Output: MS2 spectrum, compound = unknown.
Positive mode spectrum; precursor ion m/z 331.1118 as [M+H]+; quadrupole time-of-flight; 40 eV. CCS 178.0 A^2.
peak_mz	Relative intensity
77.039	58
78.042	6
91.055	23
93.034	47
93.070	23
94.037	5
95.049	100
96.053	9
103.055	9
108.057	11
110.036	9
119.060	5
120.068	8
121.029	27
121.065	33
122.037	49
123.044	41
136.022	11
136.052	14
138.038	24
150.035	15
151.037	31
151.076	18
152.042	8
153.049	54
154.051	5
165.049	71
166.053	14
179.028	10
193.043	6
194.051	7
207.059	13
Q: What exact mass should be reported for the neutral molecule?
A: 330.1038
Q: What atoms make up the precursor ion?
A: C17H19N2O3S+
Q: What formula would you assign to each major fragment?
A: 165.049 C8H9N2S+, 153.049 C7H9N2S+, 122.037 C7H6O2+, 95.049 C6H7O+, 77.039 C6H5+
Q: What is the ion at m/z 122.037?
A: C7H6O2+
Q: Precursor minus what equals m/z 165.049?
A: C9H10O3
Q: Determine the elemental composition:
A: C17H18N2O3S
Q: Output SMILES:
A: CCOc1ccccc1OCC(=O)Nc1sc(C)c(C)c1C#N
